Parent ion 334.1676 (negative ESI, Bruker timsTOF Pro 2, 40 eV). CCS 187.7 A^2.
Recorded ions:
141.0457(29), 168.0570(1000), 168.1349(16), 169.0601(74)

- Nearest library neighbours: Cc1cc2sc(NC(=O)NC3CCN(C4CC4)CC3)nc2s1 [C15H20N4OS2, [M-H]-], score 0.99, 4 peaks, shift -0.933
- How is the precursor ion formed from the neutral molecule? [M-H]-
- Possible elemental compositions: C19H21N5O (+0.8 ppm), C12H26N5O4P (+7.9 ppm), C16H31ClNO2P (-9.6 ppm); 28 CHNOPSFCl formulas within 10 ppm
- Give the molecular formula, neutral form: C19H21N5O
- formula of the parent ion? C19H20N5O-
- Compute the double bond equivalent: 12
- Give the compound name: 4-({[1-(2-methoxyethyl)-3,5-dimethyl-1H-pyrazol-4-yl]methyl}amino)quinoline-2-carbonitrile
- Structure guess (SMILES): COCCn1nc(C)c(CNc2cc(C#N)nc3ccccc23)c1C
